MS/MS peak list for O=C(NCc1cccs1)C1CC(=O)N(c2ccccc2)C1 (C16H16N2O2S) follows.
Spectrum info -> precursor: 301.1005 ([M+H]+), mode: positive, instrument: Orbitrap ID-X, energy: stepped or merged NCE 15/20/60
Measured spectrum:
strong (>30%): 97.0104 [C5H5S+]
medium (5-30%): 106.0649 [C7H8N+] 217.0972 [C12H13N2O2+] 301.1005 [C16H17N2O2S+]
weak (<5%): 53.0383 [C4H5+] 135.0438 196.0426 [C9H10NO2S+]
